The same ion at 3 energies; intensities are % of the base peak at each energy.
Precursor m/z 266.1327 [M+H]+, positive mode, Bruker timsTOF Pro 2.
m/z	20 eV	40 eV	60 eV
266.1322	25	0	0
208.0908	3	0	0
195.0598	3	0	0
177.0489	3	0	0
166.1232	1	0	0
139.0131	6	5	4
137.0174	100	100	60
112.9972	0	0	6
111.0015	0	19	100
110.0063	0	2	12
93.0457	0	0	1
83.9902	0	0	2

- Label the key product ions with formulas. 137.0174 C6H5N2S+
- Which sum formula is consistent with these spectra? C13H19N3OS
- Can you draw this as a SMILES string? OCCCCN(Cc1cn2ccsc2n1)C1CC1
- Known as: 4-[cyclopropyl({imidazo[2,1-b][1,3]thiazol-6-yl}methyl)amino]butan-1-ol
